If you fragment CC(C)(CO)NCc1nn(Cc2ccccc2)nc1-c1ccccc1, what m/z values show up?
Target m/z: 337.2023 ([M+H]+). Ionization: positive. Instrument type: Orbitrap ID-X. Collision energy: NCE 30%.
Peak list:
s > 30 %:
91.0539 [C7H7+] / 248.1180 [C16H14N3+]
m 5–30 %:
220.1120
w ≤ 5 %:
192.0931 / 117.0696
